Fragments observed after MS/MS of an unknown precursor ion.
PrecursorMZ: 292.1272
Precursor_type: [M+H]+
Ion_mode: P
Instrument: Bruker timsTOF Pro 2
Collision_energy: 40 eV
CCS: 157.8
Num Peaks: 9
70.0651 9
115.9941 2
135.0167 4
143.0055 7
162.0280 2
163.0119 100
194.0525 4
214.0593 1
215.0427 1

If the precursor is [M+H]+, then M = 292.1272 - 1.0073 = 291.1199 Da.
Formula: C12H16F3N3O2, +1.6 ppm, RDBE 5 (one of 24 candidates at 10 ppm).
Formulas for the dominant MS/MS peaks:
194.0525 C9H6F2N3+, loss of C3H11FO2
163.0119 C5H2F3N2O+, loss of C7H15NO
143.0055 C5HF2N2O+, loss of C7H16FNO
135.0167 C4H2F3N2+, loss of C8H15NO2
70.0651 C4H8N+, loss of C8H9F3N2O2
Fragment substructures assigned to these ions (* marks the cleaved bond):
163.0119 *C(=O)c1nc[nH]c1C(F)(F)F
135.0167 *c1nc[nH]c1C(F)(F)F
70.0651 *NC1CC(*)C1
Final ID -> O(C(C)C)C1CC(NC(=O)c2nc[nH]c2C(F)(F)F)C1 | C12H16F3N3O2
